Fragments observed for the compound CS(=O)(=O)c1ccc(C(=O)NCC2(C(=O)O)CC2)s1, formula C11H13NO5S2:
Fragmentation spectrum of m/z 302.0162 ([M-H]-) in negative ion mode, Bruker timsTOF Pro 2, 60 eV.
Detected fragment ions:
Big peaks, > 30 %: [63.964; 78.987; 80.981]
Mid-size peaks, 5–30 %: [97.983; 160.974]
Small peaks, ≤ 5 %: [160.979; 178.034]
Collision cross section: 170.6
